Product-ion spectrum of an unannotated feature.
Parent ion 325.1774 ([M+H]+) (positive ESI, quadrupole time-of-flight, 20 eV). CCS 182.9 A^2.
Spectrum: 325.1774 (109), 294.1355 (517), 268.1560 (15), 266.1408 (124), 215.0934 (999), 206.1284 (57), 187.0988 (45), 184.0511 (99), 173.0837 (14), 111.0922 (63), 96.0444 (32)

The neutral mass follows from [M+H]+ as 325.1774 - 1.0073 = 324.1701 Da.
Formula: C17H20N6O, +0.8 ppm, RDBE 11 (one of 34 candidates at 10 ppm).
Taking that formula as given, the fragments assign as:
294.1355 C16H16N5O+, loss of methylamine (CH5N)
266.1408 C15H16N5+, loss of C2H5NO
215.0934 C11H11N4O+, loss of C6H10N2
184.0511 C10H6N3O+, loss of C7H15N3
111.0922 C6H11N2+, loss of C11H10N4O
Give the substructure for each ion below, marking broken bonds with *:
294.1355 *C(=O)CC(Nc1ccc(C#N)cn1)C(*)c1c(C)nn(C)c1C
266.1408 *CC(Nc1ccc(C#N)cn1)C(*)c1c(C)nn(C)c1C
215.0934 *C1C(Nc2ccc(C#N)cn2)CC(=O)N1C
111.0922 *c1c(C)nn(C)c1C
Our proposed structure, Cc1nn(C)c(C)c1C1C(Nc2ccc(C#N)cn2)CC(=O)N1C, matches the formula C17H20N6O.
